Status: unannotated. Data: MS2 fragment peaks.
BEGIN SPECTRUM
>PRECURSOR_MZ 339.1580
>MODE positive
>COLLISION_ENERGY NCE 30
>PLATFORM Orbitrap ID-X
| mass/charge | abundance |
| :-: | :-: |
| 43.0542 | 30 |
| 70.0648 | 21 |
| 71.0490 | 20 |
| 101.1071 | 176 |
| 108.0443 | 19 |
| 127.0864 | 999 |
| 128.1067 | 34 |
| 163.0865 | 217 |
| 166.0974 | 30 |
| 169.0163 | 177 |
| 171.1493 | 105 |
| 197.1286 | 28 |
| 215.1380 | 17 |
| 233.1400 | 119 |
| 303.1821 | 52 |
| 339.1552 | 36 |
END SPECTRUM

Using [M+H]+, the arithmetic 339.1580 - 1.0073 gives 338.1507 Da for M.
Candidates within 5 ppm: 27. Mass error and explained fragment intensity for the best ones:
C15H23N4O3P -0.2 ppm, 97%
C16H23ClN4O2 -0.7 ppm, 99%
C17H18N6O2 +4.7 ppm, 97%
The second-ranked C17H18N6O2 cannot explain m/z 303.1821, whereas C16H23ClN4O2 assigns it as C16H23N4O2+.
Of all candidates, C16H23ClN4O2 explains the product ions best (-0.7 ppm, RDBE 7).
With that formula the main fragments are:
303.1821 C16H23N4O2+, loss of hydrogen chloride (ClH)
233.1400 C12H17N4O+, loss of C4H7ClO
171.1493 C9H19N2O+, loss of C7H5ClN2O
169.0163 C7H6ClN2O+, loss of C9H18N2O
163.0865 C9H11N2O+, loss of C7H13ClN2O
127.0864 C6H11N2O+, loss of C10H13ClN2O
101.1071 C5H13N2+, loss of C11H11ClN2O2
Substructure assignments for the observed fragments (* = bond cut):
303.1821 *c1cncc(NC(=O)N2CCCN(C(=O)C(C)C)CC2)c1C
233.1400 *c1cncc(NC(=O)N2CCCN(*)CC2)c1C
171.1493 *N1CCCN(C(=O)C(C)C)CC1
169.0163 *C(=O)Nc1cncc(Cl)c1C
We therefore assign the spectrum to Cc1c(Cl)cncc1NC(=O)N1CCCN(C(=O)C(C)C)CC1, a compound of formula C16H23ClN4O2.
